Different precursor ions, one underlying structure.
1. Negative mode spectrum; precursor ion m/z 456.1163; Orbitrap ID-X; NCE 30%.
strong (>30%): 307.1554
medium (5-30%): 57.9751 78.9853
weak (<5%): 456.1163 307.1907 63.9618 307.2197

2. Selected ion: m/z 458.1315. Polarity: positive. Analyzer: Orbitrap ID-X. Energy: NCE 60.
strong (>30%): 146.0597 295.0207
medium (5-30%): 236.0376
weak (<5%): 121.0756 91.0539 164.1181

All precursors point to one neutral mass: 457.1236 from 456.1163 as [M-H]-, 457.1242 from 458.1315 as [M+H]+.
{"formula": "C21H23N5O3S2", "fragments": "from the [M-H]- precursor, 78.9853 CH3O2S-, 57.9751 CNS-", "smiles": "O=C(c1ccc(NC2=NC3CS(=O)(=O)CC3S2)cc1)N1CCN(c2ccccn2)CC1"}
